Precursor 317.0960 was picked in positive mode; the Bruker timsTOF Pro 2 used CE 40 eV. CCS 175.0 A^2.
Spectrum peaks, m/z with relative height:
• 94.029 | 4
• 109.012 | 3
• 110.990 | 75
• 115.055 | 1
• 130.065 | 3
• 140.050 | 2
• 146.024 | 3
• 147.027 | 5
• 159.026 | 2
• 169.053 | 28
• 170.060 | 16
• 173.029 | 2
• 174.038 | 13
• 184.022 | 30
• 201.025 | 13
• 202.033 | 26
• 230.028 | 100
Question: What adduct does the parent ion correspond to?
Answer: [M+H]+
Question: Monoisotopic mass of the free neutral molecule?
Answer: 316.0882
Question: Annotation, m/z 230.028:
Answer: C12H8NO2S+
Question: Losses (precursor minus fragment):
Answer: C4H9NO (morpholine) to 230.028
Question: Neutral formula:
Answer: C16H16N2O3S
Question: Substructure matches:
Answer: amide, benzene ring, morpholine, thiophene
Question: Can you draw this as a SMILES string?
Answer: N(C(=O)c1cccs1)c1cccc(C(=O)N2CCOCC2)c1
